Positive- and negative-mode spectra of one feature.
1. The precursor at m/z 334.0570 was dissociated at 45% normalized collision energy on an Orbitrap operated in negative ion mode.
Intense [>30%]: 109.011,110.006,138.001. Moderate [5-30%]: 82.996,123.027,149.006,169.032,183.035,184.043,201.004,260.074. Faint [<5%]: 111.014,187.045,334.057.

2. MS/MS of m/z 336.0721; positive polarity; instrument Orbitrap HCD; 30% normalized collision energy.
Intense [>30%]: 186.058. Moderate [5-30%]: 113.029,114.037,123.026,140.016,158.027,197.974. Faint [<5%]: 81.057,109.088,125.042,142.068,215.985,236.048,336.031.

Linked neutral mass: 335.0643 from 334.0570 as [M-H]-, 335.0648 from 336.0721 as [M+H]+
{"formula": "C16H17NO3S2", "fragments": "from the [M-H]- precursor, 169.032 C8H9O2S-; 138.001 C6H4NOS-; 123.027 C7H7S-; 110.006 C5H4NS-; 109.011 C6H5S-", "smiles": "CCOC(=O)c1sc(NC(=O)CSc2ccccc2)cc1C"}
